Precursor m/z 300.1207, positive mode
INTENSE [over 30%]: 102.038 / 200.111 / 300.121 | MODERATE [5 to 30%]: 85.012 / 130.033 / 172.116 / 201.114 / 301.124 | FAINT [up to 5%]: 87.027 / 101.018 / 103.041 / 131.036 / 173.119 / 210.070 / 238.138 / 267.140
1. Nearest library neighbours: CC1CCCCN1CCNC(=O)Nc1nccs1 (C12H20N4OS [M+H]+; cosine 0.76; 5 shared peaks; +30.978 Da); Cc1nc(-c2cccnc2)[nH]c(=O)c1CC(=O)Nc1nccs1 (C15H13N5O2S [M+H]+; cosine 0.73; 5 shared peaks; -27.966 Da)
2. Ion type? [M+H]+
3. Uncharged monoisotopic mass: 299.1126
4. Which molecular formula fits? C13H21N3OS2
5. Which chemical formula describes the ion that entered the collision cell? C13H22N3OS2+
6. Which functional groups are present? lactam; thioether
7. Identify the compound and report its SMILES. c1(SC2CCCN(CC(C)(C)C)C2=O)nnc(C)s1
8. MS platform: Bruker timsTOF Pro 2
9. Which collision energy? stepped 20/40/60 eV
10. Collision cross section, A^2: 167.5
